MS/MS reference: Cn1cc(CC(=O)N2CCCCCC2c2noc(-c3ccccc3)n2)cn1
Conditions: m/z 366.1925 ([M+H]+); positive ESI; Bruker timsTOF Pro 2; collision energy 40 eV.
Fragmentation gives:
MZ,RelativeIntensity,label
98.0969,100,C6H12N+
95.0610,21,C5H7N2+
105.0340,7,C7H5O+
CCS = 198.5
